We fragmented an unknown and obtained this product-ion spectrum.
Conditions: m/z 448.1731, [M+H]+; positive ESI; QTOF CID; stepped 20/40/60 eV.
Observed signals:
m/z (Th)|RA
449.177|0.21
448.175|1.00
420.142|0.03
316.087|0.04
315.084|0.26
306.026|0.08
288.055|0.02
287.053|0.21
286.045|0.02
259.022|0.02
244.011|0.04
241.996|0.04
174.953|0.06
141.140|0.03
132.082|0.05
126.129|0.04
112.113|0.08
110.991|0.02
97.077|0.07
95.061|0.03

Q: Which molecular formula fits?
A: C22H29N3O3S2
Q: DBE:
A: 10
Q: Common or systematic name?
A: N,N-diethyl-1-[3-(1,2,3,4-tetrahydroisoquinoline-2-sulfonyl)thiophene-2-carbonyl]pyrrolidin-3-amine
Q: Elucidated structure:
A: CCN(CC)C1CCN(C(=O)c2sccc2S(=O)(=O)N2CCc3ccccc3C2)C1
